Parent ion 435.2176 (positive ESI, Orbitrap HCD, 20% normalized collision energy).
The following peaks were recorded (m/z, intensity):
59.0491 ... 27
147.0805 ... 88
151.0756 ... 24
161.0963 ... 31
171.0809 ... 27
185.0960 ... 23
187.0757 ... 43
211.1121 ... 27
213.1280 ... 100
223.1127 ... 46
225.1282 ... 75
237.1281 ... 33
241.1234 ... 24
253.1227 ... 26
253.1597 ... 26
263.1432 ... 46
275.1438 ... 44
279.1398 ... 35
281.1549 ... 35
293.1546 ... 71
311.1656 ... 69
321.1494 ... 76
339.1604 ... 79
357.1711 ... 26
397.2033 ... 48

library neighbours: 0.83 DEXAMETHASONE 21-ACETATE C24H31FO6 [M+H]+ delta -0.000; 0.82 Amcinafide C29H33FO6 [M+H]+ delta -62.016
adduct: [M+H]+
formula: C24H31FO6
precursor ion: C24H32FO6+
fragments: 397.2033 C21H30FO6+, 339.1604 C18H24FO5+, 321.1494 C18H22FO4+, 311.1656 C17H24FO4+, 293.1546 C17H22FO3+, 225.1282 C13H18FO2+, 213.1280 C12H18FO2+, 147.0805 C10H11O+
